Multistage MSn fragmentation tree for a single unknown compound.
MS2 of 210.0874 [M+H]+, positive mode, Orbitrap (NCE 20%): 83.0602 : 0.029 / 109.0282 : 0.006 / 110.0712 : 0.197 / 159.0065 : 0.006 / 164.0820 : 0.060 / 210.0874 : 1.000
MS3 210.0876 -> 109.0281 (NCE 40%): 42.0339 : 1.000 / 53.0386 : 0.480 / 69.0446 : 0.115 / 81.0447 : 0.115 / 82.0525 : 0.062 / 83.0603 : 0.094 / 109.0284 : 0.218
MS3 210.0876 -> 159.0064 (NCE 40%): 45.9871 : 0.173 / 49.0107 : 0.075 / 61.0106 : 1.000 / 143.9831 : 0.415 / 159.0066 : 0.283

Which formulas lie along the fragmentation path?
C9H12N3O3+ -(C2H11O)-> C7HN3O2+
1. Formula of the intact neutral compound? C9H11N3O3
2. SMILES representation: N1(c2cnn(C)c2)CC(C(=O)O)CC1=O
